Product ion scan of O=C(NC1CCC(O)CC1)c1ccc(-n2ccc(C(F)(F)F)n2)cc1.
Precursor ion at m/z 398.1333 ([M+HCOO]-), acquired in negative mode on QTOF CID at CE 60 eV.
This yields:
(116.0508;39)(C8H6N-)  (135.0178;100)(C4H2F3N2-)  (211.0488;57)(C10H6F3N2-)
